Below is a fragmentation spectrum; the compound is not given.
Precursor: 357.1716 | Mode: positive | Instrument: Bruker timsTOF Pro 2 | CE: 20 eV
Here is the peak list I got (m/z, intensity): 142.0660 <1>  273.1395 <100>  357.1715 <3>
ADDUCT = [M+H]+
NEUTRAL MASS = 356.1637
FORMULA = C22H20N4O
RDBE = 15
SMILES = Cc1nnc(C2Cc3ccccc3CN2Cc2cccc3cccnc23)o1
NAME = 8-{[3-(5-methyl-1,3,4-oxadiazol-2-yl)-1,2,3,4-tetrahydroisoquinolin-2-yl]methyl}quinoline
